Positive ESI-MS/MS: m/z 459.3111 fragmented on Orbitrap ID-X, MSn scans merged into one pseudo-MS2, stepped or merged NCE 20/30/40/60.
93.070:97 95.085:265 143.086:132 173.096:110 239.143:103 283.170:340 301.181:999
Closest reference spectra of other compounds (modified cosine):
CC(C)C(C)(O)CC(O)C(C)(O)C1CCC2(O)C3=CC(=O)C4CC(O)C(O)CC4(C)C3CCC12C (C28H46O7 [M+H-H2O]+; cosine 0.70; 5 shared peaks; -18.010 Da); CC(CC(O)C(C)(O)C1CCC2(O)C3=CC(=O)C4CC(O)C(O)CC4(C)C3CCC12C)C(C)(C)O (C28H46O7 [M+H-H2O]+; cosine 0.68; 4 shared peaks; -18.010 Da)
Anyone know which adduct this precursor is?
[M+H-H2O]+
Neutral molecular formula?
C28H44O6
Any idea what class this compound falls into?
Lipids and lipid-like molecules > Steroids and steroid derivatives > Bile acids, alcohols and derivatives
Substructures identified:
ketone, alcohol, steroid-type tetracycle
Canonical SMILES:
C=C(CC(O)C(C)(O)C1CCC2(O)C3=CC(=O)C4CC(O)C(O)CC4(C)C3CCC12C)C(C)C
Name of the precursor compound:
Ergosta-7,24(28)-dien-6-one, 2,3,14,20,22-pentahydroxy-, (2beta,3beta,5beta,22R)-
The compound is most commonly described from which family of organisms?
Polyporaceae
